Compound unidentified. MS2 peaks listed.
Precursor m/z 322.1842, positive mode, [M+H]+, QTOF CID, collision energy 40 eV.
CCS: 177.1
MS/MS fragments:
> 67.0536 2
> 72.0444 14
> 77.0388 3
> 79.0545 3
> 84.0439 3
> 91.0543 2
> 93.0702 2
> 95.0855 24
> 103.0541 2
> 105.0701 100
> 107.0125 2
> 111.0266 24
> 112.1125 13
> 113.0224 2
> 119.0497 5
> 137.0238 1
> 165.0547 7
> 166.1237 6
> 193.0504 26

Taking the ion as [M+H]+, the neutral mass is 322.1842 - 1.0073 = 321.1769 Da.
Accurate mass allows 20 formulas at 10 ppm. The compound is C18H27NO2S (+2.1 ppm, 6 rings plus double bonds).
Reading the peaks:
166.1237 C10H16NO+, loss of C8H12OS
119.0497 C8H7O+, loss of C10H21NOS
112.1125 C7H14N+, loss of C11H14O2S
105.0701 C8H9+, loss of C10H19NO2S
95.0855 C7H11+, loss of C11H17NO2S
84.0439 C4H6NO+, loss of C14H22OS
79.0545 C6H7+, loss of C12H21NO2S
77.0388 C6H5+, loss of C12H23NO2S; phenyl
72.0444 C3H6NO+, loss of C15H22OS
Rough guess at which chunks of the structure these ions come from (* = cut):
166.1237 *CCC(=O)NCC1(*)CCCCC1
112.1125 *NCC1(*)CCCCC1
95.0855 *CC1(*)CCCCC1
84.0439 *CCC(=O)NC*
The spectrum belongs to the C18H27NO2S compound Cc1ccccc1C1(CNC(=O)CCS(C)=O)CCCCC1.
